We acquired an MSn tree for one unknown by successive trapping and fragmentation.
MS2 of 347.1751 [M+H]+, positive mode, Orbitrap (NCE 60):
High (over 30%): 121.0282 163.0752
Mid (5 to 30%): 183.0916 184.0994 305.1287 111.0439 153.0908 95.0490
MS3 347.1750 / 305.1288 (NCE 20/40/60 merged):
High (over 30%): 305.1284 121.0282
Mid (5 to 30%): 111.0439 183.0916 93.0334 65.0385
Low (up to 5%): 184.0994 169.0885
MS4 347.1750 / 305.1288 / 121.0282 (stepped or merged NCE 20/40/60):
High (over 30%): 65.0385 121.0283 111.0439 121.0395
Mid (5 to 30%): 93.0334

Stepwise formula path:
C22H23N2O2+, minus C3H6 gives C19H17N2O2+, minus C12H12N2 gives C7H5O2+
- What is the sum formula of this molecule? C22H22N2O2
- Best-matching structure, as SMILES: CCCOc1cccc(C(=O)Nc2ccc(Cc3ccncc3)cc2)c1
